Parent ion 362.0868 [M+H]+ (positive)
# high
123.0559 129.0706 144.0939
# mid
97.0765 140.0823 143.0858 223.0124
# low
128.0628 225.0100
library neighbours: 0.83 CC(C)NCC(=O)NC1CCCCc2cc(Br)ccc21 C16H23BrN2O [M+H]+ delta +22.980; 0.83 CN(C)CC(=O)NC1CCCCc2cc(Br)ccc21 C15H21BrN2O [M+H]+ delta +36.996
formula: C17H20BrN3O
fragments: 223.0124 C11H12Br+, 144.0939 C11H12+, 140.0823 C6H10N3O+, 129.0706 C10H9+, 123.0559 C6H7N2O+
rdbe: 9
smiles: Cc1c(C(=O)NC2CCCCc3cc(Br)ccc32)cnn1C
name: N-{2-bromo-6,7,8,9-tetrahydro-5H-benzo[7]annulen-5-yl}-1,5-dimethyl-1H-pyrazole-4-carboxamide
instrument: Bruker timsTOF Pro 2
collision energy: 40 eV
ccs: 179.8
